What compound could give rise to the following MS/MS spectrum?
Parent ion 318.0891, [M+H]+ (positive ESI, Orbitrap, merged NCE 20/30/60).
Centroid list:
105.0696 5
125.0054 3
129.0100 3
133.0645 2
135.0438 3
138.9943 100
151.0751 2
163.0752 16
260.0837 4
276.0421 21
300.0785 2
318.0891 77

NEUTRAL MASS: 317.0819
PRECURSOR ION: C17H17ClNO3+
DIAGNOSTIC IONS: 135.0438 = methylenedioxybenzyl or methoxybenzoyl
FORMULA: C17H16ClNO3
SMILES: CCCc1cc2c(cc1NC(=O)c1ccccc1Cl)OCO2
